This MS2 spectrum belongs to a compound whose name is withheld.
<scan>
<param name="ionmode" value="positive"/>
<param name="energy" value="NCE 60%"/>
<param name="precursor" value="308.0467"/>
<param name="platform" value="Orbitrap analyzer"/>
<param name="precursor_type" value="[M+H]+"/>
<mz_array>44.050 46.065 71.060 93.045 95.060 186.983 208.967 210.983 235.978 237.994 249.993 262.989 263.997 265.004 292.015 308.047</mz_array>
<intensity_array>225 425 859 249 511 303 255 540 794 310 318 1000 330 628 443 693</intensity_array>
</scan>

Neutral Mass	307.0392
Fragments	292.015 C12H8Cl2N5+; 265.004 C11H7Cl2N4+; 263.997 C11H6Cl2N4+; 262.989 C11H5Cl2N4+; 46.065 C2H8N+; 44.050 C2H6N+
Formula	C13H11Cl2N5
Rdbe	10
Smiles	CN(C)c1ncnc2c1cnn2-c1ccc(Cl)c(Cl)c1
